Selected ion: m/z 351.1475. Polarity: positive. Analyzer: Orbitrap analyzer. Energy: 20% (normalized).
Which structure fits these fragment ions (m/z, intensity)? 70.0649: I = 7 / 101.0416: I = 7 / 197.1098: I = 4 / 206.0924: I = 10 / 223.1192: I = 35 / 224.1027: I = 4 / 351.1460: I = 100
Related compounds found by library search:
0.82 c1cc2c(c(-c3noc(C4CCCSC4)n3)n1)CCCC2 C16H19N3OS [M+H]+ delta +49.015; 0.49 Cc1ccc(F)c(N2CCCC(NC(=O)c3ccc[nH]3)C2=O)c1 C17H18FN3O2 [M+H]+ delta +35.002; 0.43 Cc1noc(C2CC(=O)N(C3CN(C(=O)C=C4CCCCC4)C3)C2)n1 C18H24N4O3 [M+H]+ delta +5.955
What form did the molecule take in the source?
[M+H]+
neutral_monoisotopic_mass:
350.1413
Formula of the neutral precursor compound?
C16H22N4O3S
Can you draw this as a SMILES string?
Cc1nc(C(=O)N2CCC(NC(=O)C3CCCSC3)C2)cc(=O)[nH]1
What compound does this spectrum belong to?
N-[(3R)-1-(2-methyl-6-oxo-1,6-dihydropyrimidine-4-carbonyl)pyrrolidin-3-yl]thiane-3-carboxamide
